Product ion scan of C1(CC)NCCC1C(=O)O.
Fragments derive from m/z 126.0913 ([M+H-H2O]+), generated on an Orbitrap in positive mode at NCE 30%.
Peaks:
41.038(17)(C3H5+) 55.054(5)(C4H7+) 56.049(3)(C3H6N+) 58.065(18)(C3H8N+) 69.033(100)(C4H5O+) 70.065(4)(C4H8N+) 98.060(3)(C5H8NO+) 98.096(14)(C6H12N+) 126.091(33)(C7H12NO+)
